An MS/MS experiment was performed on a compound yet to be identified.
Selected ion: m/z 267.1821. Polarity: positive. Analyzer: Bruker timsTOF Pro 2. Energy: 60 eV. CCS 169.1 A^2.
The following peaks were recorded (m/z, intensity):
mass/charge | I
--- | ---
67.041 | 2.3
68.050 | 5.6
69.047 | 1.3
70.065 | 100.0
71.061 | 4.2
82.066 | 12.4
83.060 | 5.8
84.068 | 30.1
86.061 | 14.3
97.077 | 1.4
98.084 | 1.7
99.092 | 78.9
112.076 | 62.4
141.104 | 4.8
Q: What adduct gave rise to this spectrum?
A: [M+H]+
Q: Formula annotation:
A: C13H22N4O2
Q: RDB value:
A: 5
Q: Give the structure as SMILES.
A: CC(=O)N1CCN(Cc2nnc(C(C)(C)C)o2)CC1
